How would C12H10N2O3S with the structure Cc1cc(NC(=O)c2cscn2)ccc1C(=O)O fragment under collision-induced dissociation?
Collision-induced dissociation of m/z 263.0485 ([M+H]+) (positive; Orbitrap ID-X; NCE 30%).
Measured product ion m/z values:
61.010 (I=28) / 69.033 (I=25) / 79.021 (I=49) / 111.985 (I=152) / 129.995 (I=999) / 134.060 (I=938) / 245.038 (I=70)
